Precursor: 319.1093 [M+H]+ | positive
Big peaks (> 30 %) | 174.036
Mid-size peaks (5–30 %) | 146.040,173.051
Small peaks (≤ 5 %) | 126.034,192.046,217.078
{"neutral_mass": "318.1016", "formula": "C16H15FN2O4", "fragments": "217.078 C12H10FN2O+; 174.036 C10H5FNO+; 173.051 C10H6FN2+; 146.040 C9H5FN+", "smiles": "O=C(O)CC1COCCN1C(=O)c1cc(F)cc2cccnc12", "name": "2-[4-(6-fluoroquinoline-8-carbonyl)morpholin-3-yl]acetic acid", "instrument": "Bruker timsTOF Pro 2", "collision_energy": "40 eV", "ccs": "166.6"}
